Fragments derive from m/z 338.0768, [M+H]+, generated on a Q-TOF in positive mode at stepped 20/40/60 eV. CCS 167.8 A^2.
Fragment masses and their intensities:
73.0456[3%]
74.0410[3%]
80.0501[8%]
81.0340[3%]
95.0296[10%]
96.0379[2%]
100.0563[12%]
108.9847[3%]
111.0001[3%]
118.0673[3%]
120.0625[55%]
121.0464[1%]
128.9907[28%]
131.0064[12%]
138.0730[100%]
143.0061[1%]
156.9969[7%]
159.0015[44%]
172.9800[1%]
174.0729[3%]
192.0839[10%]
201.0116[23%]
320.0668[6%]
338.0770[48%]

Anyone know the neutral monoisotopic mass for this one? 337.0693
Which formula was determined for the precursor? C14H16ClF3NO3+
What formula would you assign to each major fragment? 201.0116 C9H7ClFO2+; 138.0730 C5H10F2NO+; 128.9907 C6H3ClF+; 120.0625 C5H8F2N+; 100.0563 C5H7FN+
Composition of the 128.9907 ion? C6H3ClF+
The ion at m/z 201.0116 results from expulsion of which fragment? C5H9F2NO
Candidate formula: C14H15ClF3NO3
How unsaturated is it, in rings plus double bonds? 6
Identify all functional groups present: amide; alcohol; benzene ring; pyrrolidine; aryl fluoride; aryl chloride
SMILES: O=C(CCOc1ccc(F)c(Cl)c1)N1CC(F)(F)CC1CO
